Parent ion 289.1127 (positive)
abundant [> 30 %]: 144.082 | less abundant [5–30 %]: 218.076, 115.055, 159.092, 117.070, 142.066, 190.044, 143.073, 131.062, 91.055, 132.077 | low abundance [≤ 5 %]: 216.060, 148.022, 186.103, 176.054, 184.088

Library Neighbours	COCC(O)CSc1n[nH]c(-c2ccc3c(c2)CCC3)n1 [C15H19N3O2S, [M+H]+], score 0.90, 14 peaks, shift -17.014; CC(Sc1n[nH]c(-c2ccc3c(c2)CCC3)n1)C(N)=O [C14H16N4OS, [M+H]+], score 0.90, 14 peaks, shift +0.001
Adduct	[M+H]+
Candidate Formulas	C14H16N4OS (+3.3 ppm), C12H18FN2O3P (+5.3 ppm), C10H22ClFN2O2S (-7.1 ppm); 35 CHNOPSFCl formulas within 10 ppm
Formula	C14H16N4OS
Fragments	218.076 C11H12N3S+, 216.060 C11H10N3S+, 190.044 C9H8N3S+, 117.070 C9H9+, 115.055 C9H7+, 91.055 C7H7+
Groups	amide; thioether; benzene ring
Smiles	NC(=O)CCSc1n[nH]c(-c2ccc3c(c2)CCC3)n1
Instrument	Bruker timsTOF Pro 2
Collision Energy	60 eV
Ccs	169.6
